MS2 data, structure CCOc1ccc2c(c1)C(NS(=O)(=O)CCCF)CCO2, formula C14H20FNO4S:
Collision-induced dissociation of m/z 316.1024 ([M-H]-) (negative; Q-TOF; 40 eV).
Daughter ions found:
up to 5%: 161.0482 [C9H7NO2-] | 5 to 30%: 239.0259 [C10H9NO4S-]; 175.0638 [C10H9NO2-]; 164.0714 [C9H10NO2-]; 133.0173; 125.0079 [C3H6FO2S-]; 108.0206 [C6H4O2-]; 105.0015 [C3H5O2S-]; 63.9631 [O2S-] | over 30%: 259.0321 [C10H10FNO4S-]; 135.0325; 134.0248
CCS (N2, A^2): 171.9
